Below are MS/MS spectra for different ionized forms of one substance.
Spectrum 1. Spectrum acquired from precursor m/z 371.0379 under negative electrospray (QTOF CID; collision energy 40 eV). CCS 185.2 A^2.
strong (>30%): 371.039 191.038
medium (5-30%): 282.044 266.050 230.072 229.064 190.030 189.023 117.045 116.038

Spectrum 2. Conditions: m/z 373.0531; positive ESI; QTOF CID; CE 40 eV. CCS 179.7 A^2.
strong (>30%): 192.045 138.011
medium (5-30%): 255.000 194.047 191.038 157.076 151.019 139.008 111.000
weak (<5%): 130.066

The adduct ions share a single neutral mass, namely 372.0452 from 371.0379 as [M-H]-; 372.0458 from 373.0531 as [M+H]+.
Question: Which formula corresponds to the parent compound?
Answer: C17H13ClN4O2S
Question: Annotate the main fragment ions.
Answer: from the [M-H]- precursor, 191.038 C10H8ClN2-, 189.023 C10H6ClN2-, 117.045 C7H5N2-, 116.038 C7H4N2-
Question: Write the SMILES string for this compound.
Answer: Cc1c(S(=O)(=O)Nc2ccccc2C#N)cnn1-c1ccccc1Cl
